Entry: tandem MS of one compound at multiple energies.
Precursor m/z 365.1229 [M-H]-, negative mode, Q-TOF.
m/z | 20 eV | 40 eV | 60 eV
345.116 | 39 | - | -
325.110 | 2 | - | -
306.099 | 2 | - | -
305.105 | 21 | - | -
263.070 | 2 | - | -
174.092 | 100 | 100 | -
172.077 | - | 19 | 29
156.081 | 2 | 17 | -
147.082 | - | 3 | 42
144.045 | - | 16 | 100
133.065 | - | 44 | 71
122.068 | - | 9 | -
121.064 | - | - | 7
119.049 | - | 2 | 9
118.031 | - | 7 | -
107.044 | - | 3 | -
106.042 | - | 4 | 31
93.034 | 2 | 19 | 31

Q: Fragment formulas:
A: 345.116 C17H15F2N4O2-, 305.105 C17H13N4O2-, 174.092 C11H12NO-, 172.077 C11H10NO-, 156.081 C11H10N-, 133.065 C9H9O-
Q: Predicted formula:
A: C17H17F3N4O2
Q: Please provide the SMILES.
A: c1(NC(=O)N(C)C(C)c2cc3ccccc3o2)cnn(CC(F)(F)F)c1
